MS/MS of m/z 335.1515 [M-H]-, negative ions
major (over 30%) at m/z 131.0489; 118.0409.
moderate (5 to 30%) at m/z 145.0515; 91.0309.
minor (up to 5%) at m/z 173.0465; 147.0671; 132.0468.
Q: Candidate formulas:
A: C19H20N4O2 (+0.4 ppm), C13H25ClF4N2O (-1.1 ppm), C11H24N6O4S (+2.4 ppm), C9H23F3N6O2S (+9.7 ppm); 44 CHNOPSFCl formulas within 10 ppm
Q: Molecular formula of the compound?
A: C19H20N4O2
Q: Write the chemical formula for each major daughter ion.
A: 173.0465 C8H5N4O-; 145.0515 C7H5N4-; 131.0489 C9H7O-; 118.0409 C6H4N3-
Q: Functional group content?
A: amide; benzene ring; pyridine; imidazole
Q: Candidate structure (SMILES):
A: O=C(NCc1nc2cccnc2[nH]1)C1(c2ccccc2)CCOCC1
Q: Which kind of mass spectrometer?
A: Bruker timsTOF Pro 2
Q: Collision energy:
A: 60 eV
Q: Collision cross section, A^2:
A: 185.7
